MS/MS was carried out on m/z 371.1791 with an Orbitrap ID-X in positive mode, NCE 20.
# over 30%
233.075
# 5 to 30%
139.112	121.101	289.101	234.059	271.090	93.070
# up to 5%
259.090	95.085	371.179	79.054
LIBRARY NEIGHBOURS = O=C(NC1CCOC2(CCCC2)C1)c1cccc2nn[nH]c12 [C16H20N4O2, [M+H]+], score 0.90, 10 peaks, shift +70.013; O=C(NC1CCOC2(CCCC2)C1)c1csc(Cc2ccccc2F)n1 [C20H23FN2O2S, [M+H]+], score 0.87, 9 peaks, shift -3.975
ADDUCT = [M+H]+
CANDIDATE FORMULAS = C21H26N2O2S (+0.9 ppm), C17H29ClF2O4 (-1.1 ppm), C16H29F3N2S2 (-1.6 ppm); 36 CHNOPSFCl formulas within 5 ppm
FORMULA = C21H26N2O2S
RDBE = 10
SMILES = Cc1ccc(Cc2nc(C(=O)NC3CCOC4(CCCC4)C3)cs2)cc1
